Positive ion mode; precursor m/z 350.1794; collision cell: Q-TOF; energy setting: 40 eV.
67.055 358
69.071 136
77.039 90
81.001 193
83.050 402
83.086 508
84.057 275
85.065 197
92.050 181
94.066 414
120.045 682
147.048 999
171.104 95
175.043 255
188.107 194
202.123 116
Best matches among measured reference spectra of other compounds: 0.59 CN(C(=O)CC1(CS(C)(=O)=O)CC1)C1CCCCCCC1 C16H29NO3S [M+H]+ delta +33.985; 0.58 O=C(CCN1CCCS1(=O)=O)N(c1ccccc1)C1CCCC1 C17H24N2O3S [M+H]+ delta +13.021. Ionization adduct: [M+H]+. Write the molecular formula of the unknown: C19H27NO3S. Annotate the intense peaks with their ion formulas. 147.048 C6H11O2S+, 120.045 C7H6NO+, 83.086 C6H11+. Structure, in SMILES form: C1CCCC(N(C(=O)CC2(CS(C)(=O)=O)CC2)c2ccccc2)C1.
